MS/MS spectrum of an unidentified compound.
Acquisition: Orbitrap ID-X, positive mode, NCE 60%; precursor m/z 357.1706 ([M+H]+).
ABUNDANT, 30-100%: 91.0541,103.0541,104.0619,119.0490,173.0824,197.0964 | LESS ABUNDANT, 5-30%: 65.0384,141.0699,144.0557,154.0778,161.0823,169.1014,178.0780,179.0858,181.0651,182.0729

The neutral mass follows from [M+H]+ as 357.1706 - 1.0073 = 356.1633 Da.
Neutral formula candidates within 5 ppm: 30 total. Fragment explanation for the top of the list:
C12H18F2N10O 0.0 ppm, 100%
C22H20N4O -1.1 ppm, 100%
C19H21FN4O2 -4.3 ppm, 100%
Parsimony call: C22H20N4O (-1.1 ppm, RDBE 15) beats C12H18F2N10O, which covers the fragments equally but needs more heteroatom kinds.
Peak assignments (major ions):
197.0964 C14H13O+, loss of C8H8N4
119.0490 C8H7O+, loss of C14H14N4
104.0619 C8H8+, loss of C14H13N4O
103.0541 C8H7+, loss of C14H14N4O
91.0541 C7H7+, loss of C15H14N4O; benzyl/tropylium
Possible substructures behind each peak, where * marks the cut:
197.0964 *CCc1ccc(Oc2ccccc2)cc1
119.0490 *CCc1ccc(O*)cc1
104.0619 *CCc1ccc(*)cc1
103.0541 *CCc1ccc(*)cc1
So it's Nc1ccc2ncnc(NCCc3ccc(Oc4ccccc4)cc3)c2c1, which fits C22H20N4O.
What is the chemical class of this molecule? Benzenoids > Benzene and substituted derivatives > Diphenylethers
